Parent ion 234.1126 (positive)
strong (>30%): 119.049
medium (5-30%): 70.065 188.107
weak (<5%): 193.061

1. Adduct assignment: [M+H]+
2. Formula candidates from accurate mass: C13H15NO3 (+0.6 ppm), C6H15N7OS (-2.4 ppm), C7H16N5O2P (+5.0 ppm); 6 CHNOPSFCl formulas within 5 ppm
3. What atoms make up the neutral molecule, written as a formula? C13H15NO3
4. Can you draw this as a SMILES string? Cc1cccc(C(=O)NC2(C(=O)O)CCC2)c1
5. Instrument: Orbitrap ID-X
6. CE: NCE 20%
